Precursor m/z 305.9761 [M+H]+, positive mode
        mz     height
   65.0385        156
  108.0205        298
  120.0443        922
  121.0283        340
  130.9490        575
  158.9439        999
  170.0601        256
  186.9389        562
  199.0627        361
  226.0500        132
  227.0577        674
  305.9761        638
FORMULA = C13H8BrNO3
PRECURSOR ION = C13H9BrNO3+
SMILES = Oc1ccc(-c2nc3cc(O)cc(Br)c3o2)cc1
INSTRUMENT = Orbitrap ID-X
COLLISION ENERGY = 60% (normalized)
